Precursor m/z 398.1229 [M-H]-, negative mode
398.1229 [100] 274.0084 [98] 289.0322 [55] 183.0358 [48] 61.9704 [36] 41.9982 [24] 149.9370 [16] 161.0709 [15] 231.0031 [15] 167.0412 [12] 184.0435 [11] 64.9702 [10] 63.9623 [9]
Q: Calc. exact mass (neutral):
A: 399.1286
Q: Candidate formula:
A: C17H25N3O4S2
Q: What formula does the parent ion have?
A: C17H24N3O4S2-
Q: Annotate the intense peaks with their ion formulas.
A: 289.0322 C10H13N2O4S2-; 183.0358 C8H9NO2S-; 61.9704 NOS-
Q: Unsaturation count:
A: 7
Q: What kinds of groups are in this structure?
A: secondary amine, sulfonamide, benzene ring, pyrrolidine
Q: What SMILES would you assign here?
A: CCNS(=O)(=O)c1ccc(C(=O)N=S2(=O)CCCC3(CCCN3)C2)cc1
Q: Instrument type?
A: Orbitrap ID-X, MSn scans merged into one pseudo-MS2
Q: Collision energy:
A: stepped or merged NCE 20/30/40/60
